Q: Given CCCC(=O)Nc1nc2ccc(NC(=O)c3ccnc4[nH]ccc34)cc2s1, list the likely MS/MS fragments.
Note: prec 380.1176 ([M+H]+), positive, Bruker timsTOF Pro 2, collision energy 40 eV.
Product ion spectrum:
BEGIN PEAKS
310.076[1000] = C15H12N5OS+,
145.040[216] = C8H5N2O+,
117.045[85] = C7H5N2+,
118.053[66] = C7H6N2+,
167.028[40],
165.036[37],
119.060[31] = C7H7N2+,
362.108[20] = C19H16N5OS+
END PEAKS
